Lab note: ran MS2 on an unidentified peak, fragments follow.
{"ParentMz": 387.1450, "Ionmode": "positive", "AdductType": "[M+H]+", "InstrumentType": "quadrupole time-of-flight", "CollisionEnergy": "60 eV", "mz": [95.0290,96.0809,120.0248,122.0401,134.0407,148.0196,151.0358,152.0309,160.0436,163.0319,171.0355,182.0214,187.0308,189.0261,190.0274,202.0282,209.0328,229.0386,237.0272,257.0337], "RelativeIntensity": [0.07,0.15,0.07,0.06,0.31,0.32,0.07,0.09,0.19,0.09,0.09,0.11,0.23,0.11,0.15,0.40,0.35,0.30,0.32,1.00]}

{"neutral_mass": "386.1366", "precursor_ion": "C17H19F4N4O2+", "fragments": "257.0337 C11H5F4N2O+; 237.0272 C11H4F3N2O+; 229.0386 C10H5F4N2+; 160.0436 C9H5FN2+; 96.0809 C6H10N+", "formula": "C17H18F4N4O2", "rdbe": "9", "groups": "amide; alcohol; primary amine; benzene ring; piperidine; pyrazole; trifluoromethyl", "smiles": "NCC1(O)CCN(C(=O)c2cnn(-c3ccccc3F)c2C(F)(F)F)CC1", "name": "4-(aminomethyl)-1-[1-(2-fluorophenyl)-5-(trifluoromethyl)-1H-pyrazole-4-carbonyl]piperidin-4-ol"}
